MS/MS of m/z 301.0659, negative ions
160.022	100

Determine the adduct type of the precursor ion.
[M-H]-
Monoisotopic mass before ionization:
302.0725
Candidate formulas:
C11H17ClF2O5 (-0.3 ppm), C9H20Cl2N4OS (-1.0 ppm), C15H14N2O3S (+2.2 ppm), C15H14F4S (-6.8 ppm), C9H19ClN2O5S (+9.5 ppm); 58 CHNOPSFCl formulas within 10 ppm
What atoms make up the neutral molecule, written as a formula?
C15H14N2O3S
For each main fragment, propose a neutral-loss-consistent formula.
160.022 C9H6NS-
Compound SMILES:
O=C(O)C1CCN(C(=O)c2cc(-c3ccccc3)ns2)C1
MS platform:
Bruker timsTOF Pro 2
Collision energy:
40 eV
Collision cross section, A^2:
172.8
